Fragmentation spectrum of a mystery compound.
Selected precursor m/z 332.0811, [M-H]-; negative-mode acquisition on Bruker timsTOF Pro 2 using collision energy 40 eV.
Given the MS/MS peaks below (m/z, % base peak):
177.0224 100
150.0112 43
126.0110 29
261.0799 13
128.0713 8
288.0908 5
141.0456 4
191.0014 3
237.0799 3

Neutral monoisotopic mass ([M-H]-): 332.0811 + 1.0073 = 333.0884 Da
74 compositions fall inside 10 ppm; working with C16H16ClN3O3 (+1.1 ppm; RDBE 10).
What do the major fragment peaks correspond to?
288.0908 C15H15ClN3O-, loss of carbon dioxide (CO2)
261.0799 C14H14ClN2O-, loss of C2HNO2
177.0224 C9H6ClN2-, loss of C7H9NO3
141.0456 C9H5N2-, loss of C7H10ClNO3
128.0713 C6H10NO2-, loss of C10H5ClN2O
Top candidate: 1-[1-(3-chlorophenyl)-1H-pyrazole-4-carbonyl]piperidine-3-carboxylic acid, C16H16ClN3O3, SMILES C1CCC(C(=O)O)CN1C(=O)c1cnn(-c2cccc(Cl)c2)c1
